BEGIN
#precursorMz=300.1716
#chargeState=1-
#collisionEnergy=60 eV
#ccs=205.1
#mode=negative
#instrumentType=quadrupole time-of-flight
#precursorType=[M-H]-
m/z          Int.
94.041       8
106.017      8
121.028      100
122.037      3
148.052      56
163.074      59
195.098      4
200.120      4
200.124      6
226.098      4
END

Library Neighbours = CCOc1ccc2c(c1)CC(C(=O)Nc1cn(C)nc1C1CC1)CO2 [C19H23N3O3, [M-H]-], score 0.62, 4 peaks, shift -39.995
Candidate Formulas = C17H23N3O2 (-0.5 ppm), C9H25ClFN7O (-1.5 ppm), C9H24FN5O5 (+9.1 ppm); 16 CHNOPSFCl formulas within 10 ppm
Formula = C17H23N3O2
Fragments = 226.098 C13H12N3O-, 200.120 C12H14N3-, 148.052 C7H6N3O-, 106.017 C5H2N2O-, 94.041 C4H4N3-
Groups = amide; methoxy; benzene ring; pyrazole
Smiles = COC(C)(C)C(=O)Nc1cc(CCc2ccccc2C)n[nH]1
Name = 2-methoxy-2-methyl-N-{3-[2-(2-methylphenyl)ethyl]-1H-pyrazol-5-yl}propanamide
